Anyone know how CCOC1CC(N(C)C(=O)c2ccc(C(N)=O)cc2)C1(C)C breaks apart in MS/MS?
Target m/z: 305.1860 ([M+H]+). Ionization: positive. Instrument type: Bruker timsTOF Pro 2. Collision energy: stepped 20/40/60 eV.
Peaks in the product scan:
75.0237	5 "C6H3+";
79.0551	5 "C6H7+";
81.0705	18 "C6H9+";
92.0501	3 "C6H6N+";
103.0184	33 "C7H3O+";
120.0449	11 "C7H6NO+";
127.1123	6 "C8H15O+";
148.0400	100 "C8H6NO2+";
179.0821	6 "C9H11N2O2+";
259.1444	16 "C15H19N2O2+";
305.1864	18 "C17H25N2O3+"
